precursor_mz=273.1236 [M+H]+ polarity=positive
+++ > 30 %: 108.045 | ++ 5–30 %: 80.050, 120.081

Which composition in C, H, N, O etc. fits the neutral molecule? C15H16N2O3
Substructure-indicative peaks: 120.081 = phenylalanine immonium
RDBE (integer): 9
Translate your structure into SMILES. Cn1cccc1C(=O)NC(Cc1ccccc1)C(=O)O
Which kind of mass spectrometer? Bruker timsTOF Pro 2
Collision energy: 40 eV
CCS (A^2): 158.6
